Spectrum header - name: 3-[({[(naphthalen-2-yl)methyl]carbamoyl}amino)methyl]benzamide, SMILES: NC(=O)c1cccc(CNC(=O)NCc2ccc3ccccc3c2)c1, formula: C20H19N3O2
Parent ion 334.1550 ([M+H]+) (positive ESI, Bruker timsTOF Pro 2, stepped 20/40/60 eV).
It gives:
115.0551;10 141.0706;100 317.1289;7.
Ion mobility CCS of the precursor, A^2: 244.1
